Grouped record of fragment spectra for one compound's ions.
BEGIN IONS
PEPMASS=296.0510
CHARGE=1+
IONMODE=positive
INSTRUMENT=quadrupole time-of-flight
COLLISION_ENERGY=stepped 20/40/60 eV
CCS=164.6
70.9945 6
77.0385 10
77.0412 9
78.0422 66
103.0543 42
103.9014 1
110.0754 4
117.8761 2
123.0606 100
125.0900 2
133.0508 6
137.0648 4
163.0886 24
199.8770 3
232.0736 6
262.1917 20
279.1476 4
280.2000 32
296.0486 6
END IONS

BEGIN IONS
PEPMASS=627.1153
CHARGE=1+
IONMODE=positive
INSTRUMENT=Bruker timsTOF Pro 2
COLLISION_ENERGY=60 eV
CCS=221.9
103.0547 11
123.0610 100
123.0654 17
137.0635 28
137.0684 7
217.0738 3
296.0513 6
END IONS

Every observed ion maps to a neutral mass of 313.0543 from 296.0510 as [M+H-H2O]+; 313.0540 from 627.1153 as [2M+H]+.
Question: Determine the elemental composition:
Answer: C12H12FN3O4S
Question: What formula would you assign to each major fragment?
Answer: from the [M+H-H2O]+ precursor, 137.0648 C8H8FN+; 123.0606 C8H8F+; 103.0543 C8H7+; 77.0385 C6H5+
Question: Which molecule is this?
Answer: 5-{[2-(2-fluorophenyl)ethyl]sulfamoyl}-1H-pyrazole-4-carboxylic acid
Question: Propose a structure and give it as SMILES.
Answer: O=C(O)c1cn[nH]c1S(=O)(=O)NCCc1ccccc1F
